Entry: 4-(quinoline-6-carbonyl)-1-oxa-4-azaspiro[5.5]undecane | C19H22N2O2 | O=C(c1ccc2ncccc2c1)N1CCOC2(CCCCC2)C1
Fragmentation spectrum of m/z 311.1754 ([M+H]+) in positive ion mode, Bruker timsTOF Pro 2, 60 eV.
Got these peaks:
strong (>30%): 129.058 130.065
medium (5-30%): 77.039 103.055 128.050 143.074 158.060 185.072
